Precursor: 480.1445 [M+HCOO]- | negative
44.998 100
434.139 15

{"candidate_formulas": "C23H22ClN5O2 (+0.2 ppm), C16H21F4N7OS (-0.3 ppm), C19H23FN5O4P (-2.0 ppm), C12H24ClF6N5O3 (-2.0 ppm), C13H28ClF2N7OS2 (+2.2 ppm); 96 CHNOPSFCl formulas within 5 ppm", "formula": "C23H22ClN5O2", "neutral_losses": "CH2O2 (formic acid from the adduct) to 434.139", "smiles": "O=C(NCc1ccco1)C1CCCN(c2nccn3nc(-c4ccccc4Cl)cc23)C1", "name": "1-[2-(2-CHLOROPHENYL)PYRAZOLO[1,5-A]PYRAZIN-4-YL]-N-[(FURAN-2-YL)METHYL]PIPERIDINE-3-CARBOXAMIDE", "instrument": "Orbitrap ID-X", "collision_energy": "20% (normalized)"}
